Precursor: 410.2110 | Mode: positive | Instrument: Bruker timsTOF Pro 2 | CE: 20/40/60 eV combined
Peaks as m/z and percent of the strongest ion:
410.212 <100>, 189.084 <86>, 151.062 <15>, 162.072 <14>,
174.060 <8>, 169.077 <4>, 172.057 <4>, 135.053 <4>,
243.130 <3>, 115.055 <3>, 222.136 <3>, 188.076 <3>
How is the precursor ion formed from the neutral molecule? [M+H]+
What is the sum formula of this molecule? C21H24FN7O
Annotated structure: CC1(C)Cc2c(cnn2-c2ccccc2F)CN(C(=O)c2nc3n(n2)CCCN3)C1
